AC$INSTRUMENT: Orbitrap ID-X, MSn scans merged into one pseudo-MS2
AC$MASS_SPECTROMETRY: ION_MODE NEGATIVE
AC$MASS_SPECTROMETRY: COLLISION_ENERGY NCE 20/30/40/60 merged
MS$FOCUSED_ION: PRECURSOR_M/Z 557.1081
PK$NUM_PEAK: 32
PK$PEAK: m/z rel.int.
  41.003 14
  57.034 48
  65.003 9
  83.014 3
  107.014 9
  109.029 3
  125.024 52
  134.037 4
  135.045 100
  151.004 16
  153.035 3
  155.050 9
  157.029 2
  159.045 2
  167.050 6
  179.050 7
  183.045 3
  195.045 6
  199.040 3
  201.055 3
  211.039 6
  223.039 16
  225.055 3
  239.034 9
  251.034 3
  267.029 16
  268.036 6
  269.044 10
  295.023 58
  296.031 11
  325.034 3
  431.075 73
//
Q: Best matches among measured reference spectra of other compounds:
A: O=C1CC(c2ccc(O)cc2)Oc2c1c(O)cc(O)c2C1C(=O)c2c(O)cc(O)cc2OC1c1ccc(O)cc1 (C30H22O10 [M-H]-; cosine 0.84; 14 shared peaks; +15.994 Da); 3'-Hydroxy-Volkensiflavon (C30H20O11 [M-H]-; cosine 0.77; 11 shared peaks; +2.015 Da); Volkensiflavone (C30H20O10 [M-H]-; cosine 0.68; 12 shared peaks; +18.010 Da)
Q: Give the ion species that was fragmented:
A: [M-H]-
Q: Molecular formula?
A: C30H22O11
Q: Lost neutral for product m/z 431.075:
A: C6H6O3
Q: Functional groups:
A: ketone; phenol; benzene ring
Q: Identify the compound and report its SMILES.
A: O=C1CC(c2ccc(O)cc2)Oc2c1c(O)cc(O)c2C1C(=O)c2c(O)cc(O)cc2OC1c1ccc(O)c(O)c1
